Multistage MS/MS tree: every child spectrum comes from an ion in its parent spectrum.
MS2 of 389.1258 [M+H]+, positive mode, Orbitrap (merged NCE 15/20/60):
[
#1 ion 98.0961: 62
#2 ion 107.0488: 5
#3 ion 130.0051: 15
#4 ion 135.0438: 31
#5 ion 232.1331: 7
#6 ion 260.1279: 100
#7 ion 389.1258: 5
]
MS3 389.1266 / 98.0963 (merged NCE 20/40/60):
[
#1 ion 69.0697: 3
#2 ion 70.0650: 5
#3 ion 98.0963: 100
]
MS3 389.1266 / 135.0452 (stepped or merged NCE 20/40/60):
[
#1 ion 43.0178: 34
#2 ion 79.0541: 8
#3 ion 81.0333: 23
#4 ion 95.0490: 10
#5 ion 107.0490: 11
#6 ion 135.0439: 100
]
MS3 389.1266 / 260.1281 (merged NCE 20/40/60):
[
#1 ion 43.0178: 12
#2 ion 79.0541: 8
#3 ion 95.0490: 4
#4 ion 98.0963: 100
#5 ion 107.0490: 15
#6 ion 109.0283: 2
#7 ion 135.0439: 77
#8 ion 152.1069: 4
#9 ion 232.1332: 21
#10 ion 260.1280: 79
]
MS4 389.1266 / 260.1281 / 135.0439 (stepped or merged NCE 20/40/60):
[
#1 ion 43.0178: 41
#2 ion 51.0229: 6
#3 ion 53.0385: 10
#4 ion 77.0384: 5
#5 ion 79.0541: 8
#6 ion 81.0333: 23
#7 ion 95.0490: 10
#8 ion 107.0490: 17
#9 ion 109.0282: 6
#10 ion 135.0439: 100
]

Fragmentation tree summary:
C20H22ClN2O4+, minus C14H10ClNO4 gives C6H12N+
C20H22ClN2O4+, minus C5H4ClNO gives C15H18NO3+, minus C7H11NO gives C8H7O2+
1. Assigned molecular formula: C20H21ClN2O4
2. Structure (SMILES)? O=C(C1COc2ccccc2O1)N1CCC(COc2ccncc2Cl)CC1
